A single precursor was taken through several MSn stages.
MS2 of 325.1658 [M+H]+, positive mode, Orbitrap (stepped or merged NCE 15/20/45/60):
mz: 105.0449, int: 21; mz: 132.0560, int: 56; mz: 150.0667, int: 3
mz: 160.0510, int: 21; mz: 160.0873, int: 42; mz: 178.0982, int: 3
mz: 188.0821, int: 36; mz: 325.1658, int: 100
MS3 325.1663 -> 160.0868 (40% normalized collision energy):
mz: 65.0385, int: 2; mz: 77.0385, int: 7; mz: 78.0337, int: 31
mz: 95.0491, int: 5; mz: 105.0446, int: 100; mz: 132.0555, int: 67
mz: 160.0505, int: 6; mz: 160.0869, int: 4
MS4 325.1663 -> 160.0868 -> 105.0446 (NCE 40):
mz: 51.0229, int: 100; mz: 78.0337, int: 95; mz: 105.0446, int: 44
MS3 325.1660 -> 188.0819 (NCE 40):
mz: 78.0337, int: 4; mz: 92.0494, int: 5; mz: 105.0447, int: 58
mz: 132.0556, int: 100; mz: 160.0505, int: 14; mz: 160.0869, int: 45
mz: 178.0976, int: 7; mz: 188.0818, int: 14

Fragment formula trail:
C18H21N4O2+ -(C9H11NO2)-> C9H10N3+ -(C3H5N)-> C6H5N2+
C18H21N4O2+ -(C8H11NO)-> C10H10N3O+
1. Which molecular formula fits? C18H20N4O2
2. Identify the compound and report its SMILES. n1(CC)ncc2cc(C(=O)Nc3cccc(OCC)c3)c(C)nc21
